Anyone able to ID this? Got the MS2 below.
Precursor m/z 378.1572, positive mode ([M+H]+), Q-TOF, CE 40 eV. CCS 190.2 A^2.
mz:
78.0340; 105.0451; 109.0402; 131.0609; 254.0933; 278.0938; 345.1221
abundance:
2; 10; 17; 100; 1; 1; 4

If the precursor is [M+H]+, then M = 378.1572 - 1.0073 = 377.1499 Da.
At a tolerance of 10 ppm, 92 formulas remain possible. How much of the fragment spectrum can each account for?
C15H22F3N5OS +0.6 ppm, 100%
C13H25ClN7O2P +0.9 ppm, 100%
C12H21ClFN9O2 +2.2 ppm, 100%
C11H21FN9O3P +2.7 ppm, 100%
C20H19N5O3 +3.0 ppm, 100%
Rather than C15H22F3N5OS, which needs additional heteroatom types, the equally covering C20H19N5O3 is selected (+3.0 ppm, RDBE 14).
Assigned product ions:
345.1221 C19H15N5O2+, loss of CH5O
131.0609 C8H7N2+, loss of C12H13N3O3
109.0402 C5H5N2O+, loss of C15H15N3O2
Candidate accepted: COc1ccc(NC(=O)c2cnn(C)c2)cc1OCc1cn2ccccc2n1, C20H19N5O3.
